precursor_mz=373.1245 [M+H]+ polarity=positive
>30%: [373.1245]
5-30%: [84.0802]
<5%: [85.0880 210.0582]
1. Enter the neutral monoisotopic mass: 372.1177
2. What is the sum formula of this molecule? C16H24N2O4S2
3. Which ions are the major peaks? 210.0582 C10H12NO2S+, 85.0880 C5H11N+, 84.0802 C5H10N+
4. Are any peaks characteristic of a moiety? 84.0802 = tetrahydropyridinium (piperidine type)
5. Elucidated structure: O=S(=O)(c1cccc(S(=O)(=O)N2CCCCC2)c1)N1CCCCC1
6. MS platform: Orbitrap ID-X
7. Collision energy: NCE 20%
